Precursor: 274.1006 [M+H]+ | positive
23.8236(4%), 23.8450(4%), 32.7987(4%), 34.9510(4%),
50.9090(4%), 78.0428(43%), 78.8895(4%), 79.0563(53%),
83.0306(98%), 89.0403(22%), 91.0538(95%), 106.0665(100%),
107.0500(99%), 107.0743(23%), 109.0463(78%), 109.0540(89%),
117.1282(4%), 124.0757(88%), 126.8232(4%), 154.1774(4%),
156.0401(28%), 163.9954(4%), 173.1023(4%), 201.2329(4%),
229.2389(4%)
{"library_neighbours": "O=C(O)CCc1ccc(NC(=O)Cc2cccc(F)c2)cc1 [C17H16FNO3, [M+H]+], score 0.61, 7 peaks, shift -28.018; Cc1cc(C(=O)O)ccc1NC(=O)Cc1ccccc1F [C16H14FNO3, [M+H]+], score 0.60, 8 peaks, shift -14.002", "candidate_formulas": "C11H13F2N3O3 (+3.0 ppm), C11H16FN3O2S (-5.1 ppm), C19H12FN (-7.5 ppm); 25 CHNOPSFCl formulas within 10 ppm", "formula": "C11H13F2N3O3", "fragments": "124.0757 C7H10NO+; 91.0538 C7H7+", "smiles": "FC(F)Oc1cccc(NC(=O)CNC(N)=O)c1C", "instrument": "Bruker timsTOF Pro 2", "collision_energy": "60 eV", "ccs": "222.1"}
